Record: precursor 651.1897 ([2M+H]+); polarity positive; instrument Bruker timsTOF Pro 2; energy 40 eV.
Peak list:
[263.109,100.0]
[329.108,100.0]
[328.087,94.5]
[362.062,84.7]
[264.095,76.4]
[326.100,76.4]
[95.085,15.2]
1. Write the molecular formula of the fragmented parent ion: C32H41Cl2N2O4S2+
2. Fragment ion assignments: 95.085 C7H11+
3. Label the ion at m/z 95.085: C7H11+
4. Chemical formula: C16H20ClNO2S
5. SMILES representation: CS(=O)Cc1cc(NC(=O)CC2=CCCCC2)ccc1Cl
